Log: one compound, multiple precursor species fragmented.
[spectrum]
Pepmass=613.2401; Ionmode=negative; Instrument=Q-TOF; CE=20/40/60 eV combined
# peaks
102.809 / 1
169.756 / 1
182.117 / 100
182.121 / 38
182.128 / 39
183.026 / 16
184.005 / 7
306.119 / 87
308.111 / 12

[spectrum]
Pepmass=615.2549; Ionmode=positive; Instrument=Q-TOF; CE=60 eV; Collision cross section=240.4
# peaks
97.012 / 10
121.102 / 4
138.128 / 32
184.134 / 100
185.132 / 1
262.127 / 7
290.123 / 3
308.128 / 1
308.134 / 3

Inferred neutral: 307.1237 from 613.2401 as [2M-H]-; 307.1238 from 615.2549 as [2M+H]+
FORMULA: C16H21NO3S
FRAGMENTS: from the [2M-H]- precursor, 182.117 C10H16NO2-
SMILES: O=C(O)C1CCC2CCCCC2N1C(=O)Cc1ccsc1
